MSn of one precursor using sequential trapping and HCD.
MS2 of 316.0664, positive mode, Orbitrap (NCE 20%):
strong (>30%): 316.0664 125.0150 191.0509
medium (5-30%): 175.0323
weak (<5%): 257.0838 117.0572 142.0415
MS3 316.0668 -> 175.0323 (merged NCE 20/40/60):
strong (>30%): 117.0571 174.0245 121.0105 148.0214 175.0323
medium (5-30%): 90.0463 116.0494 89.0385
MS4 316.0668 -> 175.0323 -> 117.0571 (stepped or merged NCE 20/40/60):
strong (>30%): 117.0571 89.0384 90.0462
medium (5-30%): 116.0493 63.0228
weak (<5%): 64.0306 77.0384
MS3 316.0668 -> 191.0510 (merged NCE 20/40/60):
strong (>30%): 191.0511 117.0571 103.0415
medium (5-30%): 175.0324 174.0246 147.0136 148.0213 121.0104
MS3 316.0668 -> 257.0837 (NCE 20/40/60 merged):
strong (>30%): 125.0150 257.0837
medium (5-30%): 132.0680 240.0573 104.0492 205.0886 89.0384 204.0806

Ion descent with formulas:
C16H15ClN3S+ -(C7H8ClN)-> C9H7N2S+
C16H15ClN3S+ -(C7H6Cl)-> C9H9N3S+
C16H15ClN3S+ -(CHNS)-> C15H14ClN2+
adduct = [M+H]+
formula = C16H14ClN3S
smiles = Nn1cc(-c2ccccc2)nc1SCc1ccccc1Cl
